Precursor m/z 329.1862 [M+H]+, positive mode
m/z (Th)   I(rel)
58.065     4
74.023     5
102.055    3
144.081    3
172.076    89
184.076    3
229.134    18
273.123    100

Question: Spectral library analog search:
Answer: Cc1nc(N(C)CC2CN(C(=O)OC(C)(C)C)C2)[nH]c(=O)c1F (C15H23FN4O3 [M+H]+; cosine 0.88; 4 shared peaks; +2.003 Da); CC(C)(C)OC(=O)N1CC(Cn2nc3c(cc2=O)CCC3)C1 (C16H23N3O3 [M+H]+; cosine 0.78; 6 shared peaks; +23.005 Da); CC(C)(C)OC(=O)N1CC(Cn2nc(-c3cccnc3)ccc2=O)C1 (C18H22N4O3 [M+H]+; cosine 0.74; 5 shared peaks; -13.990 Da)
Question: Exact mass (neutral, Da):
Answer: 328.1787
Question: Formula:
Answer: C19H24N2O3
Question: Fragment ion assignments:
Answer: 273.123 C15H17N2O3+, 229.134 C14H17N2O+, 184.076 C12H10NO+, 172.076 C11H10NO+, 144.081 C10H10N+, 102.055 C4H8NO2+, 74.023 C2H4NO2+, 58.065 C3H8N+
Question: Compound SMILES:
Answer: CC(C)(C)OC(=O)NCCCOc1ccc(-c2ccccn2)cc1
Question: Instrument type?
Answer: Orbitrap ID-X
Question: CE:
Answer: merged NCE 15/20/60
